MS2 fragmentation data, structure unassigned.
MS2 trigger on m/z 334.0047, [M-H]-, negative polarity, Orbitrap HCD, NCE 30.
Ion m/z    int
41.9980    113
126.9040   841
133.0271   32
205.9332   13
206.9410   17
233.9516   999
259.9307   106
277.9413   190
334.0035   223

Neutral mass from [M-H]-: 334.0047 + 1.0073 = 335.0120 Da.
The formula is C10H14IN3O2 (-3.3 ppm, RDBE 5).
What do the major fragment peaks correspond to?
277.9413 C6H5IN3O2-, loss of butene (C4H8)
259.9307 C6H3IN3O-, loss of C4H10O
233.9516 C5H5IN3-, loss of a Boc group, as isobutene + CO2 (C5H8O2)
133.0271 C6H3N3O-, loss of C4H10IO
126.9040 I-, loss of C10H13N3O2; iodide
41.9980 CNO-, loss of C9H13IN2O; cyanate
Substructure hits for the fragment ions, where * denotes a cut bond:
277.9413 *OC(=O)N1Cc2[nH]nc(I)c2C1
259.9307 *C(=O)N1Cc2[nH]nc(I)c2C1
233.9516 *N1Cc2[nH]nc(I)c2C1
133.0271 *C(=O)N1Cc2[nH]nc(*)c2C1
Answer: C10H14IN3O2, CC(C)(C)OC(=O)N1Cc2[nH]nc(I)c2C1
